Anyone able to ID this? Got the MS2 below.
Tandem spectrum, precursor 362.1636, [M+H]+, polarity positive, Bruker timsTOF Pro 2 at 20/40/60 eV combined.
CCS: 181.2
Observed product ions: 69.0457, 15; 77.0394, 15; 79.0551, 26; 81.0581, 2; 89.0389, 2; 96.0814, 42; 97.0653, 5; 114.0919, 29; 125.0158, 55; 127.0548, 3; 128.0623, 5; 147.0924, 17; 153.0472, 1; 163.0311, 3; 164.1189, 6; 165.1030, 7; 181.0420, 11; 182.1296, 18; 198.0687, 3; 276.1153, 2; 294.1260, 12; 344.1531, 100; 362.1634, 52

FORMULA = C19H24ClN3O2
GROUPS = amide, alcohol, benzene ring, pyrazole, aryl chloride
NAME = rac-4-(2-chlorophenyl)-N-[(1R,2R)-2-hydroxy-4-[(1H-pyrazol-1-yl)methyl]cyclopentyl]butanamide
SMILES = O=C(CCCc1ccccc1Cl)NC1CC(Cn2cccn2)CC1O
